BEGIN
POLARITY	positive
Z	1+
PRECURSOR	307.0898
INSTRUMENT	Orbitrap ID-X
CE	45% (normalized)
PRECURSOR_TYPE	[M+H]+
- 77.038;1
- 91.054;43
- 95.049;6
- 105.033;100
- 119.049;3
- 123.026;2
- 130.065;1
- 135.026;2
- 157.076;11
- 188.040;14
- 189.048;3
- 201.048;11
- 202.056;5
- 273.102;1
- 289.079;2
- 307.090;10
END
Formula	C18H14N2OS
Smiles	O=C(CSc1ccc(-c2ccccc2)nn1)c1ccccc1
